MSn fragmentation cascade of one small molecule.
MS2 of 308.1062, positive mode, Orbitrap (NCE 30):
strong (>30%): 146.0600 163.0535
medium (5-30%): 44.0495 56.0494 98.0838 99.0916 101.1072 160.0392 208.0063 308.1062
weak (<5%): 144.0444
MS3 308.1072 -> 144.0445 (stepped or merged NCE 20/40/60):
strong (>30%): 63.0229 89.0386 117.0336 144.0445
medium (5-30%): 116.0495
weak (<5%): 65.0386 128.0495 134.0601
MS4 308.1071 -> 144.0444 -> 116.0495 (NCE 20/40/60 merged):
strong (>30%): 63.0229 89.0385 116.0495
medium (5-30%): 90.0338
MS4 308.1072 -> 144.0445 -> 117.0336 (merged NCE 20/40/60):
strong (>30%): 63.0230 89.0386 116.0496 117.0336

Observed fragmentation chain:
C14H18N3O3S+ -(C5H12N2O2S)-> C9H6NO+ -(CO)-> C8H6N+
C14H18N3O3S+ -(C5H12N2O2S)-> C9H6NO+ -(CHN)-> C8H5O+
1. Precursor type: [M+H]+
2. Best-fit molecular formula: C14H17N3O3S
3. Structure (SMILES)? O=c1[nH]ccc2c(S(=O)(=O)N3CCCNCC3)cccc12
4. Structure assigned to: Hydroxyfasudil
